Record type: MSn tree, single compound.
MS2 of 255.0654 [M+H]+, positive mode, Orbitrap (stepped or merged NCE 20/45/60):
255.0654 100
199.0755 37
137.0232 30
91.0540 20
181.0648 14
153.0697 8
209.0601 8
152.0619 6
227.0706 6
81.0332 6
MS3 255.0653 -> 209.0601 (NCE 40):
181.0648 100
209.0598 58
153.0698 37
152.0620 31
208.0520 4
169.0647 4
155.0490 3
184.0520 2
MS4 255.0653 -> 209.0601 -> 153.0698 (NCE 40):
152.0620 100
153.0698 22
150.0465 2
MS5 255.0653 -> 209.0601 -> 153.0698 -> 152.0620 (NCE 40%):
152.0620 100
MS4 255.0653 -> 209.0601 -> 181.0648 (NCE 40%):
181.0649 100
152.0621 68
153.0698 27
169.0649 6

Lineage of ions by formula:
C15H11O4+ -(CH2O2)-> C14H9O2+ -(C2O2)-> C12H9+ -(H)-> C12H8+
C15H11O4+ -(CH2O2)-> C14H9O2+ -(CO)-> C13H9O+
Molecular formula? C15H10O4. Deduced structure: O=C1C(=Cc2ccc(O)cc2)Oc2cc(O)ccc21. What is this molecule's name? Hispidol.
